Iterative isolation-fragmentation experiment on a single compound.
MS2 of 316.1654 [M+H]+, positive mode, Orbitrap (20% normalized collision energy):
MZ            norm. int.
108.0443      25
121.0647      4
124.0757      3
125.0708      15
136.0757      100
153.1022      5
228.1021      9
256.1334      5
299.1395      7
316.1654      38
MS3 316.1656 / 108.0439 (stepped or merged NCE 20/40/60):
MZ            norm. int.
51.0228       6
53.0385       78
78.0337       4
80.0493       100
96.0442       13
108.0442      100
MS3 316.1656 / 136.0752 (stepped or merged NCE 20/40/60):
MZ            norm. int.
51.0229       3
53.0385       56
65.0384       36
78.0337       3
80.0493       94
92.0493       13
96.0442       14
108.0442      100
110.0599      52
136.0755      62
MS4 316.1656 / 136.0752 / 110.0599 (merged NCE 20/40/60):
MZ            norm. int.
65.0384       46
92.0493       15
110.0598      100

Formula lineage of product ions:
C17H22N3O3+, minus C11H16N2O2 gives C6H6NO+
C17H22N3O3+, minus C9H12N2O2 gives C8H10NO+, minus C2H2 gives C6H8NO+
Question: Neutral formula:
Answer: C17H21N3O3
Question: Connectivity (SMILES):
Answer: CCOc1ncccc1CNC(=O)NCc1cccc(OC)c1
Question: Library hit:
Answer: 3-[(2-ETHOXYPYRIDIN-3-YL)METHYL]-1-[(3-METHOXYPHENYL)METHYL]UREA
